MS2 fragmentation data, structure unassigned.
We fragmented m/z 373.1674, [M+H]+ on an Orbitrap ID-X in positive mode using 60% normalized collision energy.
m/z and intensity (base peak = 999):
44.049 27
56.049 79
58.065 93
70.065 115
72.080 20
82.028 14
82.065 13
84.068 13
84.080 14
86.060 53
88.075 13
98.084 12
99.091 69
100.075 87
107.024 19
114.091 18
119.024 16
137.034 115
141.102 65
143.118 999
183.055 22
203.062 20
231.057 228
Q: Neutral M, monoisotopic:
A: 372.1598
Q: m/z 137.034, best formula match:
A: C6H5N2O2+
Q: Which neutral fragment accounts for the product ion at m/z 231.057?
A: C7H14N2O
Q: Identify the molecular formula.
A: C19H21FN4O3
Q: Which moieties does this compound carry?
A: tertiary amine, urea, benzene ring, pyridine, piperazine, morpholine, aryl fluoride
Q: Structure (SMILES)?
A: O=C(Nc1ccc(Oc2ccc(F)cc2)nc1)N1CCN2CCOCC2C1
